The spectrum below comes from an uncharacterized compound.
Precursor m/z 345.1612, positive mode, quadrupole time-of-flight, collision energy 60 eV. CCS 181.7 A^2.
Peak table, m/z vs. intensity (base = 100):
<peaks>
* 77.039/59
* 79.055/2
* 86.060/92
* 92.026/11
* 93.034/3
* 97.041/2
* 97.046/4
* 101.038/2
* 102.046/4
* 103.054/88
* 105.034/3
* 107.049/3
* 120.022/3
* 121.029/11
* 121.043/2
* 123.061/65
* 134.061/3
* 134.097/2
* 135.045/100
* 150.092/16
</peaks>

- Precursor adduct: [M+H]+
- What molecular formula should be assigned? C19H21FN2O3
- What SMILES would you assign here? CN(C)C(=O)COc1ccccc1C(=O)NCCc1cccc(F)c1
